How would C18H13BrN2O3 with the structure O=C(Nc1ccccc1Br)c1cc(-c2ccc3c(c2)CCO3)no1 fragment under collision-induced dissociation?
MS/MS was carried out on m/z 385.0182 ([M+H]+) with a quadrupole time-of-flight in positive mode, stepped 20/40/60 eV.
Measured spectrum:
385.018 ... 100 (C18H14BrN2O3+) / 251.094 ... 15 / 222.093 ... 7 / 197.954 ... 4 (C7H5BrNO+) / 188.072 ... 9 (C11H10NO2+) / 186.055 ... 46 (C11H8NO2+) / 181.960 ... 28 (C7H5BrN+) / 169.961 ... 10 (C6H5BrN+) / 158.061 ... 83 (C10H8NO+) / 154.951 ... 5 (C6H4Br+) / 146.061 ... 53 (C9H8NO+) / 136.075 ... 7 / 133.065 ... 5 / 131.050 ... 17 / 119.050 ... 11 (C8H7O+) / 119.038 ... 4 (C7H5NO+) / 103.055 ... 9 (C8H7+) / 91.055 ... 8 (C7H7+) / 91.042 ... 5 (C6H5N+) / 77.039 ... 4 (C6H5+)
